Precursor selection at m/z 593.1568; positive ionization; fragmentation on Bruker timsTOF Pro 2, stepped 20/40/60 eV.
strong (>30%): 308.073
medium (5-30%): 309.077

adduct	[2M+Na]+
formula	C13H16FNO3S
